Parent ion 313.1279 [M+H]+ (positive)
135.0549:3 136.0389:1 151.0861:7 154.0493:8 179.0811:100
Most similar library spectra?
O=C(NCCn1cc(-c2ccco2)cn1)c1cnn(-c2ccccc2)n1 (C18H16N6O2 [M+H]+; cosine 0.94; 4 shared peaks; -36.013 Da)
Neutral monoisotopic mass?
312.1222
Assigned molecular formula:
C16H16N4O3
Major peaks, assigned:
179.0811 C9H11N2O2+, 151.0861 C8H11N2O+
What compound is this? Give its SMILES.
Cn1cccc(C(=O)NCCn2cc(-c3ccco3)cn2)c1=O
Instrument:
Orbitrap ID-X
Collision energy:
NCE 30
